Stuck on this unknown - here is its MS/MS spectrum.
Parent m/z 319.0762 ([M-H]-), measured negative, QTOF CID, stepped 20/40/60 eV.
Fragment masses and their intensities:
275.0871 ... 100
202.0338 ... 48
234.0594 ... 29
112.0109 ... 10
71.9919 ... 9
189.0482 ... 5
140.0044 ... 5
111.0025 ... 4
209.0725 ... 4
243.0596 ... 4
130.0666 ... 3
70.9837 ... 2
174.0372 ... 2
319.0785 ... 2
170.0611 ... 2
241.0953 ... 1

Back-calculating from [M-H]-, 319.0762 + 1.0073 yields a neutral mass of 320.0835 Da.
Against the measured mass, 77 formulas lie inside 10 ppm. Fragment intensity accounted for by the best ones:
C7H18ClFN6O3S +0.3 ppm, 98%
C15H16N2O4S +1.2 ppm, 100%
C10H17ClN6O2S +3.9 ppm, 100%
C9H17N6O3PS +4.5 ppm, 100%
Coverage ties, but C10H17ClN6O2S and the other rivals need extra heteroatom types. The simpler C15H16N2O4S is right (+1.2 ppm; RDBE 9).
Main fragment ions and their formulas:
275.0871 C14H15N2O2S-, loss of carbon dioxide (CO2)
243.0596 C13H11N2OS-, loss of C2H4O3
112.0109 C4H4N2S-, loss of C11H11O4
111.0025 C4H3N2S-, loss of C11H12O4
Substructures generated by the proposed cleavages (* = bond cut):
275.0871 *c1csc(CNC(=O)C(C)(OC)c2ccccc2)n1
243.0596 *c1csc(CNC(=O)C(*)(C)c2ccccc2)n1
112.0109 *NCc1nc(*)cs1
111.0025 *NCc1nc(*)cs1
Formula C15H16N2O4S - structure COC(C)(C(=O)NCc1nc(C(=O)O)cs1)c1ccccc1.
